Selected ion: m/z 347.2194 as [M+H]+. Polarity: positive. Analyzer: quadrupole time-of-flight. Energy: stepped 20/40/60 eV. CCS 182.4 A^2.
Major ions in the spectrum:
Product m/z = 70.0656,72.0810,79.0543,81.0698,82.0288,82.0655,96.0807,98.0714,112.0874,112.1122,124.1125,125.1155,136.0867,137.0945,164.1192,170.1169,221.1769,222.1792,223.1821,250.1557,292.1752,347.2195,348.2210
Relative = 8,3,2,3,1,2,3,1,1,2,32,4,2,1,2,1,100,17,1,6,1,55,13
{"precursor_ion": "C17H27N6O2+", "fragments": "221.1769 C12H21N4+; 124.1125 C8H14N+; 70.0656 C4H8N+", "formula": "C17H26N6O2", "rdbe": "8", "groups": "amide, tertiary amine, piperidine", "smiles": "Cc1cc(NC(=O)C(C)N2CCCC(Cn3nc(C)nc3C)C2)on1"}
